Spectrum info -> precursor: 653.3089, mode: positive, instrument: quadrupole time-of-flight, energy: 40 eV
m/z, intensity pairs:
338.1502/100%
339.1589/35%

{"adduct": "[2M+Na]+", "neutral_mass": "315.1583", "formula": "C17H21N3O3"}
